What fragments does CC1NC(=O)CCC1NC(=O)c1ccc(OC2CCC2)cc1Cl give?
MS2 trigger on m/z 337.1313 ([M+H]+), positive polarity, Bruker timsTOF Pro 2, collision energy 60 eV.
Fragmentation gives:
72.9853 (30) 99.0003 (260) 126.9952 (196) 154.9902 (999)
Ion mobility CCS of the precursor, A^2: 186.1
